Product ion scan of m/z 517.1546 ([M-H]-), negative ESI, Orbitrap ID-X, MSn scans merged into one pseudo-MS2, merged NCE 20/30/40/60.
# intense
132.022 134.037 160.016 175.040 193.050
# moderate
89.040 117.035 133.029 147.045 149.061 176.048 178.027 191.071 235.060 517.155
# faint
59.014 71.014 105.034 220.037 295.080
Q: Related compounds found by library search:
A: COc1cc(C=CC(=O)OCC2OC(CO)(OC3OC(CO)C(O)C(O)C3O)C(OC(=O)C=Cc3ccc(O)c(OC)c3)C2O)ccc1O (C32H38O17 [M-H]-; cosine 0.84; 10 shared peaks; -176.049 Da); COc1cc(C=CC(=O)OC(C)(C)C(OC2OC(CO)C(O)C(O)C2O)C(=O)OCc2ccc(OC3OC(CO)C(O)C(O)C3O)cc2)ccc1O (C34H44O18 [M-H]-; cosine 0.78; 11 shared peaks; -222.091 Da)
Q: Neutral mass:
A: 518.1636
Q: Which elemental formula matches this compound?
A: C22H30O14
Q: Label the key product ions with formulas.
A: 193.050 C10H9O4-, 191.071 C11H11O3-, 178.027 C9H6O4-, 175.040 C10H7O3-, 160.016 C9H4O3-, 149.061 C9H9O2-, 134.037 C8H6O2-, 132.022 C8H4O2-
Q: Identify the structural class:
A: Hydroxycinnamic acids and derivatives
Q: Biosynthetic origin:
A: Shikimates and Phenylpropanoids > Phenylpropanoids (C6-C3) > Cinnamic acids and derivatives
Q: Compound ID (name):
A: Arillatose B
Q: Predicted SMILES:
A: COc1cc(C=CC(=O)OCC2OC(OC3(CO)OC(CO)C(O)C3O)C(O)C(O)C2O)ccc1O
Q: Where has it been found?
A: Beta vulgaris
